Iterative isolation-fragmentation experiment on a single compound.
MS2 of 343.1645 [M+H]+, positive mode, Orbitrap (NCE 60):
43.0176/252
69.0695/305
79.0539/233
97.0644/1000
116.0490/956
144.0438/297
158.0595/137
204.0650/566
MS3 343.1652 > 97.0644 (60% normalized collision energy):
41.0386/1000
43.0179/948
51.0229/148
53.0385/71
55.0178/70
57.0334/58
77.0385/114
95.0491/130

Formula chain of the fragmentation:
C19H23N2O4+ -(C13H14N2O3)-> C6H9O+
{"formula": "C19H22N2O4", "smiles": "Cc1oc(-c2ccccc2)nc1C(=O)N1CCOC2(CCCOC2)C1"}
